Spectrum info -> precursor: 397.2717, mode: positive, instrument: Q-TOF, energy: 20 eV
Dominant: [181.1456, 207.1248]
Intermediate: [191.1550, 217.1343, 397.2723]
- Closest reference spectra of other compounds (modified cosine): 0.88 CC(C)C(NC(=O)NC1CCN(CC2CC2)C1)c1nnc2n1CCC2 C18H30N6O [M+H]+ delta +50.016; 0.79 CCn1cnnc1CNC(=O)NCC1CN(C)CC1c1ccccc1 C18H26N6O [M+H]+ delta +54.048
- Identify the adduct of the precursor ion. [M+H]+
- Formula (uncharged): C22H32N6O
- What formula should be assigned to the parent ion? C22H33N6O+
- Rings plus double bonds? 10
- Which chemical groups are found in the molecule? tertiary amine, urea, benzene ring, piperidine
- Proposed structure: c1cccc(CN2CCC(NC(=O)NCCc3nnc4n3CCCCC4)CC2)c1
